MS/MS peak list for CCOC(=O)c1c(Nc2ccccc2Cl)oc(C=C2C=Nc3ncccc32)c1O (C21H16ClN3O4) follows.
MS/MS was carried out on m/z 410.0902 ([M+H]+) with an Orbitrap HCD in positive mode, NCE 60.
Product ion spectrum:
large, over 30%:
143.0604; 159.0553
medium, 5 to 30%:
126.0105 [C6H5ClN+]; 131.0604 [C8H7N2+]; 145.0397; 154.0054; 240.0059
small, up to 5%:
68.9971; 134.0599; 142.0526; 169.0397; 178.0054 [C9H5ClNO+]
